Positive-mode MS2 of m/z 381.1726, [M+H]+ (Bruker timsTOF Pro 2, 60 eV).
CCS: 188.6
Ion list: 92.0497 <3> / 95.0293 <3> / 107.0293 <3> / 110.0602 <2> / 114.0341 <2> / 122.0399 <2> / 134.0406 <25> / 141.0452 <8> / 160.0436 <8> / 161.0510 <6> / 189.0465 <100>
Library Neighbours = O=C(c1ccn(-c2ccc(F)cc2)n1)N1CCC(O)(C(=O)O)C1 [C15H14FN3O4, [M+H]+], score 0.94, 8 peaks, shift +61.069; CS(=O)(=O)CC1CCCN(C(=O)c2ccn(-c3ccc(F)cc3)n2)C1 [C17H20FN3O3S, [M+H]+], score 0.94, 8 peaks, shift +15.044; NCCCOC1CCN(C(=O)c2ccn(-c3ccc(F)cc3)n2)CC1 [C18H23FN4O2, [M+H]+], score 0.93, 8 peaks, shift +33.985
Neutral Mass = 380.1649
Candidate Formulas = C21H21FN4O2 (+1.2 ppm), C13H22F6N4O2 (+1.7 ppm), C16H19F3N8 (-8.3 ppm), C9H18F6N10 (+8.7 ppm); 96 CHNOPSFCl formulas within 10 ppm
Formula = C21H21FN4O2
Smiles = C1CN(C(=O)c2ccn(-c3ccccc3F)n2)CCC1Oc1ncccc1C
